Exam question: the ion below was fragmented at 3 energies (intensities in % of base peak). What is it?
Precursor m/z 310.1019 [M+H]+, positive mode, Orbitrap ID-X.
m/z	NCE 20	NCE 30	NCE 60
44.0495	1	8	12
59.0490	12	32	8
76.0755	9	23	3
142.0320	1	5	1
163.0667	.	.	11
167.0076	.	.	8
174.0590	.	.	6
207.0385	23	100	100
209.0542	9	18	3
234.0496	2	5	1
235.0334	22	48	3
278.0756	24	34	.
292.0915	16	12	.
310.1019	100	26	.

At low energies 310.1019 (C14H17FN3O2S+) dominates the spectrum; 207.0385 (C10H8FN2S+) does so at high energies.
Product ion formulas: 292.0915 C14H15FN3OS+, 278.0756 C13H13FN3OS+, 235.0334 C11H8FN2OS+, 209.0542 C10H10FN2S+, 207.0385 C10H8FN2S+, 76.0755 C3H10NO+, 59.0490 C3H7O+, 44.0495 C2H6N+
What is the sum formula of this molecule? C14H16FN3O2S
Give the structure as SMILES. COCCNC(=O)Cc1csc(Nc2ccc(F)cc2)n1
